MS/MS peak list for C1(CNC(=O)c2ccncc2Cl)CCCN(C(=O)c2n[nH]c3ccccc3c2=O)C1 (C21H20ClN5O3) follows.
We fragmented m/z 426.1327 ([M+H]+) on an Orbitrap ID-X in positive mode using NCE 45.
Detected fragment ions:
44.0495   0.05 <C2H6N+>
81.0698   0.06 <C6H9+>
84.0807   0.04 <C5H10N+>
96.0807   0.29 <C6H10N+>
98.0963   0.35 <C6H12N+>
117.0446   0.02 <C7H5N2+>
139.9897   0.16 <C6H3ClNO+>
145.0396   0.35 <C8H5N2O+>
153.0215   0.04 <C7H6ClN2+>
163.0502   0.40
173.0350   0.02 <C9H5N2O2+>
191.0451   1.00
202.0613   0.03 <C10H8N3O2+>
237.0791   0.03 <C12H14ClN2O+>
254.1056   0.53 <C12H17ClN3O+>
270.1239   0.03 <C15H16N3O2+>
